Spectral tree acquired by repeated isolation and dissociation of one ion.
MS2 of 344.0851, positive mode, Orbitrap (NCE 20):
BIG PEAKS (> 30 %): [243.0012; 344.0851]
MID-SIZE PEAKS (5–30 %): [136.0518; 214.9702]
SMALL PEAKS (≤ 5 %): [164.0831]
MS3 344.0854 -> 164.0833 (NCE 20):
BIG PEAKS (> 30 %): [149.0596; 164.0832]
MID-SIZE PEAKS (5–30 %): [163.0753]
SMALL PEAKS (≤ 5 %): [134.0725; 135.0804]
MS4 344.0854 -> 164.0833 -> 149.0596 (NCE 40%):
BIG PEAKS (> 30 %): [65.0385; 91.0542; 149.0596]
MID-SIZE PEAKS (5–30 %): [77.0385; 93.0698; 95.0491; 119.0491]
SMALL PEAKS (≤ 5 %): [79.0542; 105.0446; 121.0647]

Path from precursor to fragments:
C15H23BrNO3+ -(C5H11BrNO)-> C10H12O2+ -(CH3)-> C9H9O2+
Question: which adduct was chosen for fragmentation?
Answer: [M+H]+
Question: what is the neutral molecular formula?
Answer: C15H22BrNO3
Question: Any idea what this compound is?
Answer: N-(5-bromo-2-ethoxy-3-methoxybenzyl)-N-(tetrahydro-2-furanylmethyl)amine
Question: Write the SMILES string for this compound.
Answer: C(C)Oc1c(CNCC2CCCO2)cc(Br)cc1OC
